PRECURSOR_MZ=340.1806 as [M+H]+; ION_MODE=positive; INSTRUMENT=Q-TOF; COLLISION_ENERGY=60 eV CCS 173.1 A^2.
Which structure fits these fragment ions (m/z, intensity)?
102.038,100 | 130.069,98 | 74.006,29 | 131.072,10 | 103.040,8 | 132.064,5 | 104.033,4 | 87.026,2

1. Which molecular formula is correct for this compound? C15H25N5O2S
2. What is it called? 1-[2-(4-ethyl-4H-1,2,4-triazol-3-yl)morpholin-4-yl]-2-(thiomorpholin-4-yl)propan-1-one
3. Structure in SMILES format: CCn1cnnc1C1CN(C(=O)C(C)N2CCSCC2)CCO1
